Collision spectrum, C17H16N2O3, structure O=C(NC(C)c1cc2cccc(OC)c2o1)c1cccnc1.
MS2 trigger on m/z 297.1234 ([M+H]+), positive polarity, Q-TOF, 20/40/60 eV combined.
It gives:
78.034  17.2 [C5H4N+]
80.049  38.1 [C5H6N+]
91.054  6.6 [C7H7+]
96.045  4.5
104.062  2.4 [C8H8+]
106.029  6.0 [C6H4NO+]
115.055  5.4 [C9H7+]
123.056  100.0 [C6H7N2O+]
131.050  3.7 [C9H7O+]
132.057  6.1 [C9H8O+]
144.058  2.6 [C10H8O+]
149.071  3.6 [C8H9N2O+]
160.052  6.5 [C10H8O2+]
175.076  46.8 [C11H11O2+]
190.087  3.2 [C11H12NO2+]
297.124  44.4 [C17H17N2O3+]
Ion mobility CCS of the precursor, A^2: 173.7
